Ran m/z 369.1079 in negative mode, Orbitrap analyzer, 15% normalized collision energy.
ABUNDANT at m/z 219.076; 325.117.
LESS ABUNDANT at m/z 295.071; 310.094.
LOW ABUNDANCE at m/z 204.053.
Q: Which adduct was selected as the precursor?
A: [M-H]-
Q: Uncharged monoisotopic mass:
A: 370.1165
Q: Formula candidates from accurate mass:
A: C18H13F3N6 (-0.5 ppm), C12H15FN8O5 (+0.6 ppm), C15H22F4N2S2 (-2.4 ppm), C11H19F5N2O6 (-3.1 ppm), C19H18N2O6 (-3.5 ppm); 66 CHNOPSFCl formulas within 5 ppm
Q: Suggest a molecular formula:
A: C19H18N2O6
Q: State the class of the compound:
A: Carboxylic acids and derivatives
Q: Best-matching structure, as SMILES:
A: COc1ccc(OC)c2[nH]c(C(=O)NC(C(=O)O)c3ccc(O)cc3)cc12
